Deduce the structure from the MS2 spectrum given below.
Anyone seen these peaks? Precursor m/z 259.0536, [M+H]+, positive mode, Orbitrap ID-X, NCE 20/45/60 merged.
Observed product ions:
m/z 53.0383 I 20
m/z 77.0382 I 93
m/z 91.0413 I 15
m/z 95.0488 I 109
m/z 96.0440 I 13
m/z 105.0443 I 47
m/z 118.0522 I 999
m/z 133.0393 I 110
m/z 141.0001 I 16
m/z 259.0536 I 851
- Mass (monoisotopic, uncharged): 258.0463
- Annotated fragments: 118.0522 C7H6N2+, 77.0382 C6H5+
- Which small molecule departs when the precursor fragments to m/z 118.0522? C6H5O2S
- Which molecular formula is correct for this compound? C13H10N2O2S
- Output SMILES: O=S(=O)(c1ccccc1)n1ccc2ncccc21
- Chemical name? 1-(Phenylsulfonyl)-4-azaindole
